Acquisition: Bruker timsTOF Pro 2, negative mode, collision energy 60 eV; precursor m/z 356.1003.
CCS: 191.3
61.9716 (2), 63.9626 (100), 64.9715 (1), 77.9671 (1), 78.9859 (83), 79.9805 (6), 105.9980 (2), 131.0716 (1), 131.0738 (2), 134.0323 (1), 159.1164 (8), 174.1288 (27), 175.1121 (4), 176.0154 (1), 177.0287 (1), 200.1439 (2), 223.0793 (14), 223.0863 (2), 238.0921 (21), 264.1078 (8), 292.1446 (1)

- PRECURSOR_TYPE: [M-H]-
- MONOISOTOPIC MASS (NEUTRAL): 357.1069
- Which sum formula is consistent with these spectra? C16H23NO4S2
- Which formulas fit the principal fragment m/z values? 238.0921 C12H16NO2S-; 78.9859 CH3O2S-; 63.9626 O2S-
- From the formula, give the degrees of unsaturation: 6
- Predicted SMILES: O=S1(=O)CCC(NS(=O)(=O)c2ccc(C3CCCCC3)cc2)C1
- Record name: 4-cyclohexyl-N-(1,1-dioxo-1lambda6-thiolan-3-yl)benzene-1-sulfonamide
